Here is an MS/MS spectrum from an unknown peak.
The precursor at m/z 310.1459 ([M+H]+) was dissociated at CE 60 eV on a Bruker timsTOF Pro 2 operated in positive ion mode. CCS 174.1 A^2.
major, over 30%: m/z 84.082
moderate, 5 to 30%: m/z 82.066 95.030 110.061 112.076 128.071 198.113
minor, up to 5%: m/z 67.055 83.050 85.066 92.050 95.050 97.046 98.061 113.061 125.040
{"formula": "C16H20FNO4", "smiles": "CC1(C(=O)O)CCN(C(=O)CCCOc2ccc(F)cc2)C1"}
